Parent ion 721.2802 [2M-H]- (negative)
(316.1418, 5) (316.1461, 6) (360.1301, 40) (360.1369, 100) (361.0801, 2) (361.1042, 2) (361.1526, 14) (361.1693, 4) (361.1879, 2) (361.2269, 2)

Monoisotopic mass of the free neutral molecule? 361.1426
Molecular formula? C21H19N3O3
Identify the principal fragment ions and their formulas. 360.1369 C21H18N3O3-; 316.1461 C20H18N3O-
Proposed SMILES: c1cccc(CCN(Cc2ccccc2)C(=O)c2cnc(C(=O)O)cn2)c1
MS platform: Bruker timsTOF Pro 2
Which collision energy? 20 eV
CCS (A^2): 265.3
